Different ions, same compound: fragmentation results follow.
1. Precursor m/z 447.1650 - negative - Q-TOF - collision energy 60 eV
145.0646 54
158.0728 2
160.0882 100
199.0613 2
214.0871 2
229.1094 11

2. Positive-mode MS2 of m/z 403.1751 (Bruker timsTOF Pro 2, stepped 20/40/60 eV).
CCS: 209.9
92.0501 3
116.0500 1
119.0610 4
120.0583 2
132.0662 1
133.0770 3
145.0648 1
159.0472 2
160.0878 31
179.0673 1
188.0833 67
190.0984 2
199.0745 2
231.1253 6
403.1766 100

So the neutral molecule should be 402.1668 from 447.1650 as [M+HCOO]-, 402.1678 from 403.1751 as [M+H]+.
1. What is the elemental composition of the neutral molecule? C21H21F3N4O
2. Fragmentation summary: from the [M+H]+ precursor, 231.1253 C12H15N4O+, 188.0833 C10H10N3O+
3. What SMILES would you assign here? Cc1nc2c(cc1C(=O)NC1CC(c3ccc(C(F)(F)F)cc3)C1)c(C)nn2C
